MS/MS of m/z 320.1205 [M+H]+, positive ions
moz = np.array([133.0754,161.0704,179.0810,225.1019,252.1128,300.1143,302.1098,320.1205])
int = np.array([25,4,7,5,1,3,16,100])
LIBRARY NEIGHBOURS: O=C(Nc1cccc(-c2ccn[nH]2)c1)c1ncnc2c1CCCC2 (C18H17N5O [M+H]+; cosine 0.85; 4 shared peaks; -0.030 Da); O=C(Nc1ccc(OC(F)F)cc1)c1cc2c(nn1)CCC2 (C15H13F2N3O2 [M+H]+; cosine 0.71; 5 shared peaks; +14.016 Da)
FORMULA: C16H15F2N3O2
PRECURSOR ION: C16H16F2N3O2+
SMILES: O=C(Nc1cccc(OC(F)F)c1)c1ncnc2c1CCCC2
INSTRUMENT: Orbitrap ID-X
COLLISION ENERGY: NCE 20%
